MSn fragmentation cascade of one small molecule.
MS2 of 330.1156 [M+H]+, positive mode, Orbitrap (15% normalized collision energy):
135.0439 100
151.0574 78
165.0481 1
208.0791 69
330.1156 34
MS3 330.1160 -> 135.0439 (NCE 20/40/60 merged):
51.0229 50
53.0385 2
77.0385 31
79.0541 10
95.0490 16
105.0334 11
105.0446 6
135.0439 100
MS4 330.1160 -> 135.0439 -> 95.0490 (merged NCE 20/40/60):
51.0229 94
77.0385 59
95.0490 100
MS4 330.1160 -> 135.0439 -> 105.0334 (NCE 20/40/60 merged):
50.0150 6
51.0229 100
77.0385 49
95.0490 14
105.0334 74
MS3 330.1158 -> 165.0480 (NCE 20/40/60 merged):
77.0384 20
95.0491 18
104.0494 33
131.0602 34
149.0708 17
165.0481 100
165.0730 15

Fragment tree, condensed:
C18H20NO3S+ -(C10H13NOS)-> C8H7O2+ -(C2O)-> C6H7O+
C18H20NO3S+ -(C10H13NOS)-> C8H7O2+ -(CH2O)-> C7H5O+
Q: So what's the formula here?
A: C18H19NO3S
Q: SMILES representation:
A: O=C(NCc1ccc2c(c1)OCO2)C1(c2cccs2)CCCC1
